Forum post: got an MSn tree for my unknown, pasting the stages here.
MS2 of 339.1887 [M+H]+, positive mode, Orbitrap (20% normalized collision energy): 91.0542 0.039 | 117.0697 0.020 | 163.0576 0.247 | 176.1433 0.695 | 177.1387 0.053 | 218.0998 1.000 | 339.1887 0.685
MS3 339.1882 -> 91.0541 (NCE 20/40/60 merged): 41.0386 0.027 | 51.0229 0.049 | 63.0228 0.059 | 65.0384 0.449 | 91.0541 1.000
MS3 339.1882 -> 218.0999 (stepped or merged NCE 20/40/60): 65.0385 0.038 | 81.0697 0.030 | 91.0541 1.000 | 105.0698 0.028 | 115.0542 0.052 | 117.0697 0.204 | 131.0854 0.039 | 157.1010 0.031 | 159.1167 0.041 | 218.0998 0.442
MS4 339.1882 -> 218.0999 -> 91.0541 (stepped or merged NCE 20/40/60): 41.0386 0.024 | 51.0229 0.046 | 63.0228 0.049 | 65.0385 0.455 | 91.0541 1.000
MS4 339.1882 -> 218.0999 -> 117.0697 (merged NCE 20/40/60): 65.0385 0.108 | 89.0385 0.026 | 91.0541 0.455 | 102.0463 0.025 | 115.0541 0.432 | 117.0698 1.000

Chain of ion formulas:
C21H27N2S+ -(C14H20N2S)-> C7H7+
C21H27N2S+ -(C8H11N)-> C13H16NS+ -(C6H9NS)-> C7H7+
C21H27N2S+ -(C8H11N)-> C13H16NS+ -(C4H7NS)-> C9H9+
{"formula": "C21H26N2S", "smiles": "Cc1cc(C)cc(NC(=S)N2CCC(Cc3ccccc3)CC2)c1"}
